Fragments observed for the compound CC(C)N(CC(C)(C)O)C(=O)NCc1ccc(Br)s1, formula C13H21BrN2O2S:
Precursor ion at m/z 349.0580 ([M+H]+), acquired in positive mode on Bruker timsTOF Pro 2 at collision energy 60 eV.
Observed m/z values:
Big peaks (> 30 %)	96.0031 / 174.9214
Mid-size peaks (5–30 %)	69.9869 / 70.0652 / 72.0805 / 94.9947 / 98.0603 / 114.1275
Small peaks (≤ 5 %)	68.9786 / 69.0332 / 78.0349 / 85.0389 / 137.9998
